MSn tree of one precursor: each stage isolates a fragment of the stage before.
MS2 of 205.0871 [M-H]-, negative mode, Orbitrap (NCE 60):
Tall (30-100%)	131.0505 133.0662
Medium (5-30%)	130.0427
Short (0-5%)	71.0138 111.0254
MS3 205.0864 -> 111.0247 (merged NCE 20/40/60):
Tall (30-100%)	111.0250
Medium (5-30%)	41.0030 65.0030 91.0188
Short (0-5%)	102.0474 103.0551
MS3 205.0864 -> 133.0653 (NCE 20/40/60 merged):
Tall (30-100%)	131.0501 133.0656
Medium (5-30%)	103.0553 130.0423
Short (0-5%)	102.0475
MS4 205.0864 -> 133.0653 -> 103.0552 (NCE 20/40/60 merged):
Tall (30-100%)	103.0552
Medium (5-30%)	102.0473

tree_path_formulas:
C12H13O3- -(C3H10O3)-> C9H3-
C12H13O3- -(C3H4O2)-> C9H9O- -(CH2O)-> C8H7-
- So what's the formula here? C12H14O3
- Suggested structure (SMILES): CC(Oc1ccc2c(c1)CCC2)C(=O)O
